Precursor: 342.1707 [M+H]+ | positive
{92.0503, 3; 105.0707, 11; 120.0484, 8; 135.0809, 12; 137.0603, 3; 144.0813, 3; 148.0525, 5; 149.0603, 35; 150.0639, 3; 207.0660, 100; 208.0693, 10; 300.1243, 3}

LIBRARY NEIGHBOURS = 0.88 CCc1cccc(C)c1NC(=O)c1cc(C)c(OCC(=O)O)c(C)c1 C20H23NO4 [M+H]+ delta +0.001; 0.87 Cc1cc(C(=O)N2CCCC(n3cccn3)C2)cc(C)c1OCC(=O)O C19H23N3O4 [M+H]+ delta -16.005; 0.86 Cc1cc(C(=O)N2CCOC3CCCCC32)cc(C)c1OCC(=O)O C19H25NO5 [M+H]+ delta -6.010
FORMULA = C20H23NO4
SMILES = c1(C)cc(C(=O)Nc2ccccc2C(C)C)cc(C)c1OCC(=O)O
INSTRUMENT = Bruker timsTOF Pro 2
COLLISION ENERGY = 40 eV
CCS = 188.2
